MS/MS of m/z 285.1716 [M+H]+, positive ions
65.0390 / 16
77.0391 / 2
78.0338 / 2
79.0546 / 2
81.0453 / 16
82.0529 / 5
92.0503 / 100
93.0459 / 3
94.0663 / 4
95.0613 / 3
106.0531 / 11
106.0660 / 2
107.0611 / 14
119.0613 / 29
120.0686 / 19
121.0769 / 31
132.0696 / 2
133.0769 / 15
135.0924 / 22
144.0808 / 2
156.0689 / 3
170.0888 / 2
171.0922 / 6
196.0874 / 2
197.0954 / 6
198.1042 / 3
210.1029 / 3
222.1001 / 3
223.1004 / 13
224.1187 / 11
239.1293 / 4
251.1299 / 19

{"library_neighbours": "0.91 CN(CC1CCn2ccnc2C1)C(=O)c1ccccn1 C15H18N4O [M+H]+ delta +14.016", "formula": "C16H20N4O", "groups": "amide; pyridine; imidazole", "smiles": "c1ccc(C)nc1C(=O)N(C)CC1CCn2ccnc2C1", "instrument": "Bruker timsTOF Pro 2", "collision_energy": "60 eV", "ccs": "163.2"}
